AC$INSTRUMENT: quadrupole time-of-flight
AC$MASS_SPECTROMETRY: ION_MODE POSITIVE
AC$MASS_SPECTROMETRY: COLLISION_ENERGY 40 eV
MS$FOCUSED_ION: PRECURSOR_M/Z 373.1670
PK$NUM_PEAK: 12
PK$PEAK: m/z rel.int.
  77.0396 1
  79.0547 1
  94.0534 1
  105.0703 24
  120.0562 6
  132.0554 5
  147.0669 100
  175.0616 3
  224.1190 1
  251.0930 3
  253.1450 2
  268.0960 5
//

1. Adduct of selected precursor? [M+H]+
2. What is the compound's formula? C22H20N4O2
3. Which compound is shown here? 2-[(3-methylphenyl)methoxy]-N-({[1,2,4]triazolo[4,3-a]pyridin-3-yl}methyl)benzamide
4. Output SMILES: n12ccccc1nnc2CNC(=O)c1ccccc1OCc1cccc(C)c1
